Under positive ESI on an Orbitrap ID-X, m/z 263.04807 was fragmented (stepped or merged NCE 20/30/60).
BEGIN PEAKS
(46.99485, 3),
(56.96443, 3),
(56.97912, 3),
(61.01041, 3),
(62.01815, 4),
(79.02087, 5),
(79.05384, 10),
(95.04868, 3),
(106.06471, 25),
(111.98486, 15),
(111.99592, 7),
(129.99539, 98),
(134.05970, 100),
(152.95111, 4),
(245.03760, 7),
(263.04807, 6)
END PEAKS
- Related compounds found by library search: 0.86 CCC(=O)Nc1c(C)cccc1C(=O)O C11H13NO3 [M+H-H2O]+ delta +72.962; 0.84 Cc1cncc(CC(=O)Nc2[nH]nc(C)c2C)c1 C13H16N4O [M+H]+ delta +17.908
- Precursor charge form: [M+H]+
- Which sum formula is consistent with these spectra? C12H10N2O3S
- Annotated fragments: 245.03760 C12H9N2O2S+, 134.05970 C8H8NO+, 111.98486 C4H2NOS+, 106.06471 C7H8N+, 79.05384 C6H7+
- Can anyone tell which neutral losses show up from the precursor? H2O (water) to 245.03760
- Structure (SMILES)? Cc1cc(NC(=O)c2cscn2)ccc1C(=O)O
